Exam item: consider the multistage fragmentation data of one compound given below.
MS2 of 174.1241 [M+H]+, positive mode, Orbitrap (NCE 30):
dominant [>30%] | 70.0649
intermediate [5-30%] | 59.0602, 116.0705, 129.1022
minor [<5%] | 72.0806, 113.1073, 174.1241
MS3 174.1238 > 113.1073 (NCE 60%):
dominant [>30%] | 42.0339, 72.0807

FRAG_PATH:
C7H16N3O2+ -(CH3NO2)-> C6H13N2+
{"formula": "C7H15N3O2", "name": "N5-(1-Iminoethyl)ornithine", "smiles": "CC(N)=NCCCC(N)C(=O)O"}
